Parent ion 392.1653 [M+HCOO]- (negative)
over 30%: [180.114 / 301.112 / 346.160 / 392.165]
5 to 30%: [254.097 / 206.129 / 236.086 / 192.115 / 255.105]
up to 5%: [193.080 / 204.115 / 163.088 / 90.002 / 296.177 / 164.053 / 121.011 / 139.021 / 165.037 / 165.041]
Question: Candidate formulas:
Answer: C18H25N3O2S (+1.0 ppm), C15H29ClF3NS (+2.8 ppm), C10H24ClF2N7O2 (+6.6 ppm); 50 CHNOPSFCl formulas within 10 ppm
Question: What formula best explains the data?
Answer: C18H25N3O2S
Question: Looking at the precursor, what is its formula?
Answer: C19H26N3O4S-
Question: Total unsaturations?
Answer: 8
Question: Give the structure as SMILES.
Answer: C1CC(CNC(=O)NCCS(=O)Cc2ccccc2)CCC1C#N
Question: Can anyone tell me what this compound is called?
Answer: 1-[(4-cyanocyclohexyl)methyl]-3-(2-phenylmethanesulfinylethyl)urea
Question: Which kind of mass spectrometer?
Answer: Bruker timsTOF Pro 2
Question: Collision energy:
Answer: 20/40/60 eV combined
Question: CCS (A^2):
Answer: 195.8
